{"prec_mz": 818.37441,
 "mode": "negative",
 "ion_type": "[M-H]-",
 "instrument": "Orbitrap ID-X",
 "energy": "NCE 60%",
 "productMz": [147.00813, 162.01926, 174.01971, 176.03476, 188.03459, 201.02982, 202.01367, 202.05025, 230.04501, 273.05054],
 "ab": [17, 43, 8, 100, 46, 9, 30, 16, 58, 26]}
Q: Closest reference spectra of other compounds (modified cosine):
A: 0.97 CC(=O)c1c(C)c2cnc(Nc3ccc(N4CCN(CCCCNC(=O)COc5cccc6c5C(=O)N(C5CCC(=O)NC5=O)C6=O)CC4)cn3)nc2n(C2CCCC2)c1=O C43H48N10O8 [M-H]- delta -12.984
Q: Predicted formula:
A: C42H49N11O7
Q: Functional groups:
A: amide, imide, tertiary amine, benzene ring, pyridine, piperazine, pyrimidine
Q: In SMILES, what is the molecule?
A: CN(C)C(=O)c1cc2cnc(Nc3ccc(N4CCN(CCCCNC(=O)COc5cccc6c5C(=O)N(C5CCC(=O)NC5=O)C6=O)CC4)cn3)nc2n1C1CCCC1
Q: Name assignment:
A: BSJ-04-132
